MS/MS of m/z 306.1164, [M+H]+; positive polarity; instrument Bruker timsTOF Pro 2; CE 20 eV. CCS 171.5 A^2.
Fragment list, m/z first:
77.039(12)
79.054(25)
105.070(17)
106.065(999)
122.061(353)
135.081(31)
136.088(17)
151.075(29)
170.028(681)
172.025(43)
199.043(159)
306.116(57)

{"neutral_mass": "305.1086", "fragments": "199.043 C9H11O3S+, 170.028 C7H8NO2S+, 106.065 C7H8N+", "formula": "C16H19NO3S", "groups": "methoxy; aniline nitrogen; sulfonamide; benzene ring", "smiles": "COc1cc(C)c(C)cc1S(=O)(=O)Nc1ccc(C)cc1"}
